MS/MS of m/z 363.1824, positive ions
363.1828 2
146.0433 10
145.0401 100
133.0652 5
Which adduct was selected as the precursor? [M+H]+. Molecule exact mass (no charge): 362.1743. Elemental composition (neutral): C21H22N4O2. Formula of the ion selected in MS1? C21H23N4O2+. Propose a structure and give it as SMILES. c1cccn2ncc(C(=O)N3CCN(C(=O)c4ccc(CC)cc4)CC3)c12. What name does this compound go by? 1-(4-ethylbenzoyl)-4-{pyrazolo[1,5-a]pyridine-3-carbonyl}piperazine. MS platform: Bruker timsTOF Pro 2. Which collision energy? 20 eV. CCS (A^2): 188.9.
